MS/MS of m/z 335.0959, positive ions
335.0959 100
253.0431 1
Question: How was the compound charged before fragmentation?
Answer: [M+H]+
Question: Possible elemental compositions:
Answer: C18H14N4OS (-0.6 ppm), C7H14ClF3N8O2 (+1.8 ppm), C15H21ClFO3P (-4.4 ppm); 44 CHNOPSFCl formulas within 5 ppm
Question: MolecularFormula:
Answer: C18H14N4OS
Question: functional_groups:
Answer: amide; benzene ring; pyrazole; thiazole
Question: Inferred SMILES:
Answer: O=C(Nc1ccc(-c2nc3ccccc3s2)cc1)c1ccnn1C
Question: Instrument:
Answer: Orbitrap ID-X
Question: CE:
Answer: 20% (normalized)
